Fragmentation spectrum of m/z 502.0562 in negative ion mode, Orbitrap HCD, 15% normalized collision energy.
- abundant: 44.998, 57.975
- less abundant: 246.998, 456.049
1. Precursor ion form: [M+HCOO]-
2. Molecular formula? C18H17F2N3O5S2
3. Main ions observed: 456.049 C18H16F2N3O5S2-
4. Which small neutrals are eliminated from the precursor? CH2O2 (formic acid from the adduct) to 456.049
5. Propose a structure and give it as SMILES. COc1ccc(CN(c2ncns2)S(=O)(=O)c2cc(F)c(CO)cc2F)c(OC)c1
